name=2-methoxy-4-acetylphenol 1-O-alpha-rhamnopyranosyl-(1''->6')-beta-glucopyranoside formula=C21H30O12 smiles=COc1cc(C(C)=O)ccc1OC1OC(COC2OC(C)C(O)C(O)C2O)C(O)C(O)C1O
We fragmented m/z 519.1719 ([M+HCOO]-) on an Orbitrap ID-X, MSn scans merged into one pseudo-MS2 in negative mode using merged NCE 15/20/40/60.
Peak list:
strong (>30%): 150.0320 165.0554 122.0373
